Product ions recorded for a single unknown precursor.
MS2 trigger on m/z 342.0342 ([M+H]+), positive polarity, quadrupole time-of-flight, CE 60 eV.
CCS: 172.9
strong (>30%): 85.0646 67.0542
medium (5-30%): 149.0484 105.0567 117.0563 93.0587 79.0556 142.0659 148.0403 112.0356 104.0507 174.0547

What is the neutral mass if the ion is [M+H]+? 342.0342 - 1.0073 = 341.0269 Da.
The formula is C14H16BrNO4 (+1.9 ppm, RDBE 7).
Consistent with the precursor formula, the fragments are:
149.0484 C8H7NO2+, loss of C6H10BrO2
93.0587 C6H7N+, loss of C8H10BrO4
85.0646 C5H9O+, loss of C9H8BrNO3
79.0556 C6H7+, loss of C8H10BrNO4
67.0542 C5H7+, loss of C9H10BrNO4
The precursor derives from 5-bromo-2-methyl-3-(oxane-2-amido)benzoic acid (C14H16BrNO4), SMILES Cc1c(NC(=O)C2CCCCO2)cc(Br)cc1C(=O)O.
